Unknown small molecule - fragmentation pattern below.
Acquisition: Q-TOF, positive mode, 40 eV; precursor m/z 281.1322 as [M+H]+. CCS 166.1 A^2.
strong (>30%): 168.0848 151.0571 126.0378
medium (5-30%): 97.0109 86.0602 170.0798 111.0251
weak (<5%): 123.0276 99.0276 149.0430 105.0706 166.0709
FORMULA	C14H20N2O2S
GROUPS	amide; pyrrolidine; thiophene
SMILES	CC(=O)NC(C)C(=O)N1CC(c2ccsc2)CC1C
